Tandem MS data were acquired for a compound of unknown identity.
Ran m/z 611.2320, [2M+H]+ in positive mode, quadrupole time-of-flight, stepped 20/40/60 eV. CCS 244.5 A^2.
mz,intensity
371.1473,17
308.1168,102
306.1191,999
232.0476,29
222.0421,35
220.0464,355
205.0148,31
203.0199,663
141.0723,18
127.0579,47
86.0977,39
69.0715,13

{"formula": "C13H23NO3S2", "name": "5-tert-butyl-N-[(2S)-1-hydroxy-3-methylbutan-2-yl]thiophene-2-sulfonamide", "smiles": "CC(C)C(CO)NS(=O)(=O)c1ccc(C(C)(C)C)s1"}
